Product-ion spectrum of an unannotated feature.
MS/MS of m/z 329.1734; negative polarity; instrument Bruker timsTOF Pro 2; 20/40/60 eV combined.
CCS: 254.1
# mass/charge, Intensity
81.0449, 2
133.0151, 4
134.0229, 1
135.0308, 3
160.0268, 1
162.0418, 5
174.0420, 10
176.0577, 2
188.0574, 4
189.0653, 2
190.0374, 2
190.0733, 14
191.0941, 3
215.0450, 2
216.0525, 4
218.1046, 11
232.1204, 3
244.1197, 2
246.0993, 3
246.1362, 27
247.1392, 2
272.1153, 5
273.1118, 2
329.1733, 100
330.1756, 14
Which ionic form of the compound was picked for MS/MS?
[M-H]-
Based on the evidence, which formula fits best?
C16H22N6O2
Structure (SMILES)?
CC(C)(C)n1ncc2c(=O)[nH]c(N3CCN(C4CC4)C(=O)C3)nc21
